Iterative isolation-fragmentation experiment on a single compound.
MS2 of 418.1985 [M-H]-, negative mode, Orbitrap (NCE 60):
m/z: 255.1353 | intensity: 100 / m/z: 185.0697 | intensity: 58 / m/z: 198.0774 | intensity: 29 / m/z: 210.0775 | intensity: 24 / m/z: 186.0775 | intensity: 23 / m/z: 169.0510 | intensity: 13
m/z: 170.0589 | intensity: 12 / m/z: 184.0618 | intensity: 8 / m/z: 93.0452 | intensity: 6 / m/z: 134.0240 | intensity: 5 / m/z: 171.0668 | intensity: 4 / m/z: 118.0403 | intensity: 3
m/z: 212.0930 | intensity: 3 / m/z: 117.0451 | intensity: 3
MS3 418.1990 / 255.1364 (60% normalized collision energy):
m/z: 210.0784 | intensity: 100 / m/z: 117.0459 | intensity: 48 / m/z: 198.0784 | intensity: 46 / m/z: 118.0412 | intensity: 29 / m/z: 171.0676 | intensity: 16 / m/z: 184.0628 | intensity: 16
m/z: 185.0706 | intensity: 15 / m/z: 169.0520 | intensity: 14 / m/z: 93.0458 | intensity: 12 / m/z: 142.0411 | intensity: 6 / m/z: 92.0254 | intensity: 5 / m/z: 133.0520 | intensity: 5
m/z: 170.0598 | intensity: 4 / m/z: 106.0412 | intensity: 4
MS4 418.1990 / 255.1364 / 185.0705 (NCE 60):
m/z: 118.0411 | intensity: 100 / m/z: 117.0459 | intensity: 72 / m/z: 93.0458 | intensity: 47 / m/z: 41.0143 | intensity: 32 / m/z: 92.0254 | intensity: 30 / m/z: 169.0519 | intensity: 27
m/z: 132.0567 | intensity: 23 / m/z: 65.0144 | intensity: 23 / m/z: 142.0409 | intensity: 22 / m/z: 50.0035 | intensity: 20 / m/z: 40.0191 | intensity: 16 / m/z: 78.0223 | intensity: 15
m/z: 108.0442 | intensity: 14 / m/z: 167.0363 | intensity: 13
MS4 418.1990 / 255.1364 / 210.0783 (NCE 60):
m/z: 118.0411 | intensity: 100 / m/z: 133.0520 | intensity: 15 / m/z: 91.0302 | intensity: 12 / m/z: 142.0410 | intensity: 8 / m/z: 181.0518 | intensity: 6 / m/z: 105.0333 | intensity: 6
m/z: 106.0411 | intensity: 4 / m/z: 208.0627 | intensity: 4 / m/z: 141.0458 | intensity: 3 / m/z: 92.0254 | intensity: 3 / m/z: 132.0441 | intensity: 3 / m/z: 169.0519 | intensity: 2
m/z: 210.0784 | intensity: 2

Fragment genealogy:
C22H24N7O2-, minus C9H9NO2 gives C13H15N6-, minus C4H8N gives C9H7N5-
C22H24N7O2-, minus C9H9NO2 gives C13H15N6-, minus C2H7N gives C11H8N5-
Q: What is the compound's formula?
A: C22H25N7O2
Q: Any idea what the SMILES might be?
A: c1ccc(OCC)c(NC(=O)N2CCN(c3ccc(Nc4cccnc4)nn3)CC2)c1
